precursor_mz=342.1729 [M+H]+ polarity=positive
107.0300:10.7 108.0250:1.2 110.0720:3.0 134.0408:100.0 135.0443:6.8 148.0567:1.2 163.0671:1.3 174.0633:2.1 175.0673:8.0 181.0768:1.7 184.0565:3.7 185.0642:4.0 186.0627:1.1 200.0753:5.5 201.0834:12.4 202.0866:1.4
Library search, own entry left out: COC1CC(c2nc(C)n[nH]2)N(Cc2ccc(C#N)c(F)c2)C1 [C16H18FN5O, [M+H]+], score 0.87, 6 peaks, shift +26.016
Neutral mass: 341.1652
Based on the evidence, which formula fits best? C18H20FN5O
Major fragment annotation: 201.0834 C12H10FN2+, 200.0753 C12H9FN2+, 185.0642 C12H8FN+, 184.0565 C12H7FN+, 175.0673 C10H8FN2+, 134.0408 C8H5FN+, 107.0300 C7H4F+
Elucidated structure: Fc1ccc(CN2CC(OC)CC2c2nc(C3CC3)n[nH]2)c(C#N)c1
Proposed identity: 2-{[(2S,4R)-2-(3-cyclopropyl-1H-1,2,4-triazol-5-yl)-4-methoxypyrrolidin-1-yl]methyl}-5-fluorobenzonitrile
Instrument: Bruker timsTOF Pro 2
Energy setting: 60 eV
Collision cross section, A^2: 177.4
